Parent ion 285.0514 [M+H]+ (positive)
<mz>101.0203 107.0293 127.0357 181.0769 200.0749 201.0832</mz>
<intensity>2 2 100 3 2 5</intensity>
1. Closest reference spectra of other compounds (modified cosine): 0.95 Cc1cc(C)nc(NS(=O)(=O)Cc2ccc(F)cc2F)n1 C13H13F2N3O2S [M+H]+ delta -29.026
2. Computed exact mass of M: 284.0431
3. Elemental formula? C12H10F2N2O2S
4. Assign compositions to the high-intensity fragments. 127.0357 C7H5F2+
5. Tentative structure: N(c1ccccn1)S(=O)(=O)Cc1ccc(F)cc1F
6. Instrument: Bruker timsTOF Pro 2
7. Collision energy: 40 eV
8. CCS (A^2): 152.6
